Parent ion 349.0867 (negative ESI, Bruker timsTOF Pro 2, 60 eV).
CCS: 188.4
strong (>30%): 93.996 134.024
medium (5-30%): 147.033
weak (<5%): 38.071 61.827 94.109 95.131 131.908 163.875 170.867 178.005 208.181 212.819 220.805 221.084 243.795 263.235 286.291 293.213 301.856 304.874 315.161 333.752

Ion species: [M-H]-
Which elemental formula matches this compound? C16H18N2O5S
Double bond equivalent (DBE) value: 9
What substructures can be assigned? amide, sulfonamide, benzene ring, furan
Structural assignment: CNS(=O)(=O)c1cc(C(=O)Nc2ccccc2OCC2CC2)co1
